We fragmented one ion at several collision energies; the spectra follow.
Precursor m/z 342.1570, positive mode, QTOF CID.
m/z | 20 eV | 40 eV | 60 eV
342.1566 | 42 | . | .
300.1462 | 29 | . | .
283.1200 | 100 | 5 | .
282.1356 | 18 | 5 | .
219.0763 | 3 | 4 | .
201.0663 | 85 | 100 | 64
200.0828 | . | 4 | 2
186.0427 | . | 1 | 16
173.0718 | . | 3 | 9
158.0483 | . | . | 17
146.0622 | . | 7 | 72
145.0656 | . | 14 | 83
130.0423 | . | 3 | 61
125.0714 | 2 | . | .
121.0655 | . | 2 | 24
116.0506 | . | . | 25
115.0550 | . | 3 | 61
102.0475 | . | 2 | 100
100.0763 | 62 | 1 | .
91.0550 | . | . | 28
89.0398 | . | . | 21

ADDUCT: [M+H]+
FORMULA: C17H19N5O3
NAME: N-(2-{5-[3-(3-methoxyphenyl)-1H-pyrazol-5-yl]-1,2,4-oxadiazol-3-yl}propan-2-yl)acetamide
SMILES: COc1cccc(-c2cc(-c3nc(C(C)(C)NC(C)=O)no3)[nH]n2)c1
